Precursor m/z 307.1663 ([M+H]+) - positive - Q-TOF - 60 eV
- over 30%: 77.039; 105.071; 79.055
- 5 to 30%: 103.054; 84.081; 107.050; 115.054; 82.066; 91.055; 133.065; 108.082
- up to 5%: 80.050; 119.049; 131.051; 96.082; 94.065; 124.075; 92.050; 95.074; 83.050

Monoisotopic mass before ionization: 306.1580. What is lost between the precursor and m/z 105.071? C8H14N2O4. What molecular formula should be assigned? C16H22N2O4. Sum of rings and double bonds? 7. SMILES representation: CC1(C)CN(C(=O)CC(N)=O)CC(COc2ccccc2)O1.
